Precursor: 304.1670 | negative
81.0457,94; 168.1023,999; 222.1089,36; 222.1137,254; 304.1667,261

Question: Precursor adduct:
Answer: [M-H]-
Question: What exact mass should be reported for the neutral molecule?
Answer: 305.1739
Question: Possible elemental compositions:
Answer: C16H23N3O3 (+1.1 ppm), C15H28ClNO3 (-4.9 ppm), C16H26ClF2N (+6.9 ppm), C16H23F4N (-7.8 ppm), C14H22F3N3O (+9.1 ppm); 16 CHNOPSFCl formulas within 10 ppm
Question: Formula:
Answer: C16H23N3O3
Question: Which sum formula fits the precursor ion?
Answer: C16H22N3O3-
Question: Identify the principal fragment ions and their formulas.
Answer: 222.1137 C12H16NO3-, 168.1023 C9H14NO2-, 81.0457 C4H5N2-
Question: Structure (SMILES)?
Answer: Cc1cnn(CCC(=O)N2C(C(=O)O)CC3CCCCC32)c1
Question: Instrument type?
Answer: Bruker timsTOF Pro 2
Question: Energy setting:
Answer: stepped 20/40/60 eV
Question: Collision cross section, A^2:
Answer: 252.8
